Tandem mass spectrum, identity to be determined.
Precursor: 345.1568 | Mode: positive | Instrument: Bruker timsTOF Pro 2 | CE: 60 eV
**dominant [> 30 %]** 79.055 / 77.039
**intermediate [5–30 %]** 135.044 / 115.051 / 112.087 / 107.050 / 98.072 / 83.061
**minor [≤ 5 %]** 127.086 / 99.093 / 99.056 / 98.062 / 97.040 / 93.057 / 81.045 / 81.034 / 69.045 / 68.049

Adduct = [M+H]+
Formula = C17H20N4O4
Smiles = CCN1CCN(CCc2noc(C3CC3c3ccco3)n2)C(=O)C1=O
